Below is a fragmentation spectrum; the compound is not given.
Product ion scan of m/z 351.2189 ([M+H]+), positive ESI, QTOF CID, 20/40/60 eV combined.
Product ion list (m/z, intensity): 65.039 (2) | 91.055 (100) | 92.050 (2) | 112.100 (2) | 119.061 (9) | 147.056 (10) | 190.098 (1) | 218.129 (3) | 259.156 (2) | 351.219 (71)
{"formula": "C21H26N4O", "groups": "amide, tertiary amine, benzene ring, pyrimidine", "smiles": "CC1CN(Cc2ccccc2)CCN(C(=O)c2cnc(C3CC3)nc2)C1"}
